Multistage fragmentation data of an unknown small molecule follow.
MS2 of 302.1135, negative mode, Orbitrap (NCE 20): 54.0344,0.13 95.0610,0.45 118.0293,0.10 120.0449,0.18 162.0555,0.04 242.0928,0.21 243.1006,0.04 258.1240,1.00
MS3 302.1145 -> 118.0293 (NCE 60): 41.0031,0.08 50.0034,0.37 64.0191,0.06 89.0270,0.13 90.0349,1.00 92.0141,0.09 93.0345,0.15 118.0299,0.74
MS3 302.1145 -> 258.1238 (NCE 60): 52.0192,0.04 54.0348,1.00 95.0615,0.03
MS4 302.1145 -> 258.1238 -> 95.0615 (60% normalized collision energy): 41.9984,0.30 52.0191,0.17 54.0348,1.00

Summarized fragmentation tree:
C15H16N3O4- -(C8H12N2O3)-> C7H4NO-
C15H16N3O4- -(CO2)-> C14H16N3O2- -(C9H9NO2)-> C5H7N2-
adduct: [M-H]-
formula: C15H17N3O4
smiles: COc1ccc(C(NC(=O)c2cc(C)nn2C)C(=O)O)cc1
